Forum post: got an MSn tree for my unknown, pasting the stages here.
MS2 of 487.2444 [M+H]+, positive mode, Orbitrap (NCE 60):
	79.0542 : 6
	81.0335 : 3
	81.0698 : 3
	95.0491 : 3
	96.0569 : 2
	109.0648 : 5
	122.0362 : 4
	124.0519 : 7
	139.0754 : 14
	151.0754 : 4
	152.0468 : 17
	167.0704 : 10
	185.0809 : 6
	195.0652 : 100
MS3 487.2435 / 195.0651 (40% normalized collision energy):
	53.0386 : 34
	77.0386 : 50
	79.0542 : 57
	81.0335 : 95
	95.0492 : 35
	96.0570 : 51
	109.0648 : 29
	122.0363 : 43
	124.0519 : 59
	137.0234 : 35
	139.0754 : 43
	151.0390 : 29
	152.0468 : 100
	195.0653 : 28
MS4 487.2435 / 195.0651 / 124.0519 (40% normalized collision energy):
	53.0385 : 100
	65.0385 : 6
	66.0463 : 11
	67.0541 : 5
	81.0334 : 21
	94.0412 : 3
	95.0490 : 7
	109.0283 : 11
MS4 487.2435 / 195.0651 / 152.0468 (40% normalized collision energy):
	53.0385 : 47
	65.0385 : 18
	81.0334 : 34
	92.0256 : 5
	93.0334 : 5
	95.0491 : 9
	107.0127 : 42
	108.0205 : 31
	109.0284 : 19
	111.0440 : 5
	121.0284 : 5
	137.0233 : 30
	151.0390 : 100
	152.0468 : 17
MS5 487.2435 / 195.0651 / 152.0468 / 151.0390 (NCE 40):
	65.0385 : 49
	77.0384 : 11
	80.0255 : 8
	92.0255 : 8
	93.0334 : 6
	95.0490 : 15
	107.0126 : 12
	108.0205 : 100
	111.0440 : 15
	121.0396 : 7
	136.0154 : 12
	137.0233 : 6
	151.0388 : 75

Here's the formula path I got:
C26H35N2O7+, minus C16H24N2O3 gives C10H11O4+, minus C3H3O2 gives C7H8O2+
C26H35N2O7+, minus C16H24N2O3 gives C10H11O4+, minus C2H3O gives C8H8O3+, minus H gives C8H7O3+
- Top-ranked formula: C26H34N2O7
- 2D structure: COc1cc(CNC(=O)C2(C)CCN(C(=O)c3cc(OC)c(OC)c(OC)c3)CC2)cc(OC)c1
- What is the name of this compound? N-[(3,5-DIMETHOXYPHENYL)METHYL]-4-METHYL-1-(3,4,5-TRIMETHOXYBENZOYL)PIPERIDINE-4-CARBOXAMIDE
